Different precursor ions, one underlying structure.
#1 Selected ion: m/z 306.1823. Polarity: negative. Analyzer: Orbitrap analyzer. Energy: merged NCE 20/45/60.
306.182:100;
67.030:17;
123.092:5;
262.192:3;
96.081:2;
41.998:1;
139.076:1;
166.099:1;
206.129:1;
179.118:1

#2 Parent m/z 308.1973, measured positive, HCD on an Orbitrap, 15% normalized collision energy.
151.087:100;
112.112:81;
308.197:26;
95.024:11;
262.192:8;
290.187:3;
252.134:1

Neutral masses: 307.1896 from 306.1823 as [M-H]-; 307.1900 from 308.1973 as [M+H]+.
Question: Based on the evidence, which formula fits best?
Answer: C16H25N3O3
Question: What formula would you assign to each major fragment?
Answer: from the [M+H]+ precursor, 262.192 C15H24N3O+, 151.087 C8H11N2O+, 112.112 C7H14N+, 95.024 C4H3N2O+
Question: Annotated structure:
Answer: CC(C)(C)n1cc(C(=O)NC2(C(=O)O)CCCCCC2)cn1
